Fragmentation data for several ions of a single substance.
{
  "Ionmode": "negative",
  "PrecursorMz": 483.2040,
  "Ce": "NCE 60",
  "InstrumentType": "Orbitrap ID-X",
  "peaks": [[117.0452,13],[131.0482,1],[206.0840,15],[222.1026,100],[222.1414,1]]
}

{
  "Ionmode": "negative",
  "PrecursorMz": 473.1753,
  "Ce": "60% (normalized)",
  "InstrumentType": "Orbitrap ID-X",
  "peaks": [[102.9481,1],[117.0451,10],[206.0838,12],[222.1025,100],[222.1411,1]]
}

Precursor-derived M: 438.2058 from 483.2040 as [M+HCOO]-; 438.2059 from 473.1753 as [M+Cl]-.
Question: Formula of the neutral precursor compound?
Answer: C27H26N4O2
Question: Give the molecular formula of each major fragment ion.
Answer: from the [M+HCOO]- precursor, 222.1026 C14H12N3-, 117.0452 C7H5N2-
Question: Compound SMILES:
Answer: COCCn1cc(CC(=O)NC(c2ccccc2)c2nc3ccccc3[nH]2)c2ccccc21
Question: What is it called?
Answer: N-[1H-benzimidazol-2-yl(phenyl)methyl]-2-[1-(2-methoxyethyl)-1H-indol-3-yl]acetamide
